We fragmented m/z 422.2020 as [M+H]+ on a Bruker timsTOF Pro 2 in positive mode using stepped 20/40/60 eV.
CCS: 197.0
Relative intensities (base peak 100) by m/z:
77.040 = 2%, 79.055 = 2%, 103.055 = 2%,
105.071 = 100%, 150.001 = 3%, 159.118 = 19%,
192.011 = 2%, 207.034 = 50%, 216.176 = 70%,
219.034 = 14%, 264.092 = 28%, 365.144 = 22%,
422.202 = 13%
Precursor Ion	C23H28N5OS+
Formula	C23H27N5OS
Rdbe	13
Groups	tertiary amine, benzene ring, thiophene, pyrimidine
Smiles	CCN(Cc1nnc2n(C)c(=O)c3sccc3n12)C(Cc1ccc(C)cc1)C1CC1
